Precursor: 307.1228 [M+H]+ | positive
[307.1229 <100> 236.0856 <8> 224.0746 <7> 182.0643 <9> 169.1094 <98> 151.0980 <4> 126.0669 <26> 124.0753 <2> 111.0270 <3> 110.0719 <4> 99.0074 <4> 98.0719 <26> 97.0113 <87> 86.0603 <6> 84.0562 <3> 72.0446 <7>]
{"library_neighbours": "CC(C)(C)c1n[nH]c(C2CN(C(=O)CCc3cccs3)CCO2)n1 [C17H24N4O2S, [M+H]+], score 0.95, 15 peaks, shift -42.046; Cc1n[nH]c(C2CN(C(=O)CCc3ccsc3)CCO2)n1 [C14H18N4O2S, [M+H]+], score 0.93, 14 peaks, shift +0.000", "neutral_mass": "306.1150", "formula": "C14H18N4O2S", "rdbe": "8", "smiles": "Cc1n[nH]c(C2CN(C(=O)CCc3cccs3)CCO2)n1", "instrument": "Bruker timsTOF Pro 2", "collision_energy": "stepped 20/40/60 eV", "ccs": "160.9"}
